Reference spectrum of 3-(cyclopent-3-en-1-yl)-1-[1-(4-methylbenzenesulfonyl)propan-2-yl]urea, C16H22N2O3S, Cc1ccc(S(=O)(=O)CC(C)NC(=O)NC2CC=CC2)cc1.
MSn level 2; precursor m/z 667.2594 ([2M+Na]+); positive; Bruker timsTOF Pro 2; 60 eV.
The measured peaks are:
strong (>30%): 345.124 167.119
medium (5-30%): 262.051 189.101
weak (<5%): 101.070
